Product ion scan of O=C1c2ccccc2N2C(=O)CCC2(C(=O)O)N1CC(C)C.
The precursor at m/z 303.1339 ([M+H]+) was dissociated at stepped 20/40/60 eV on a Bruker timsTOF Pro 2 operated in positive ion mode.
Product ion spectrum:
Strong (>30%): 186.0557 / 130.0656 / 158.0608
Medium (5-30%): 230.0456 / 303.1346 / 185.0714 / 259.1442 / 77.0385
Collision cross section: 164.1
